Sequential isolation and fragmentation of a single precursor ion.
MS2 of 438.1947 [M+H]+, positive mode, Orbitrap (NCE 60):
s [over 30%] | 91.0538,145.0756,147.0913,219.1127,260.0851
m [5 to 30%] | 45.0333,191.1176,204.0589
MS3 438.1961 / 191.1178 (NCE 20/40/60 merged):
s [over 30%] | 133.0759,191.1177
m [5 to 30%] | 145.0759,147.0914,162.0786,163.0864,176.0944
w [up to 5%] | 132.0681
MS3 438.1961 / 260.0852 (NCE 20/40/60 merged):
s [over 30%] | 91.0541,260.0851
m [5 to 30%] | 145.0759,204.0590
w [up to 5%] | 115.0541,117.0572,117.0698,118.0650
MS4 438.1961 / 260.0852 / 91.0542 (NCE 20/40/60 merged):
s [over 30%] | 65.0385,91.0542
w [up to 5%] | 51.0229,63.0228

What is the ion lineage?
C23H28N5O2S+, minus C12H13N3OS gives C11H15N2O+
C23H28N5O2S+, minus C10H14N2O gives C13H14N3OS+, minus C6H7N3OS gives C7H7+
{"formula": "C23H27N5O2S", "smiles": "CCn1c(Cc2ccccc2)nnc1SCC(=O)Nc1ccccc1N1CCOCC1"}
